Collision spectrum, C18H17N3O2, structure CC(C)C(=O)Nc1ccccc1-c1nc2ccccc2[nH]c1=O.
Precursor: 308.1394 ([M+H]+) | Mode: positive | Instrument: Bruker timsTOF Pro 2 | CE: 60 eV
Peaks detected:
mz,intensity,formula
65.039,162,
77.039,120,C6H5+
90.034,180,C6H4N+
92.050,794,C6H6N+
102.034,172,C7H4N+
117.045,83,C7H5N2+
118.053,327,C7H6N2+
119.060,181,C7H7N2+
120.044,152,C7H6NO+
145.041,77,C8H5N2O+
166.065,59,
169.076,51,
183.091,72,
192.069,73,C13H8N2+
193.076,148,C13H9N2+
210.103,556,C13H12N3+
219.079,132,
220.087,999,C14H10N3+
221.084,385,
230.070,38,C15H8N3+
CCS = 169.1
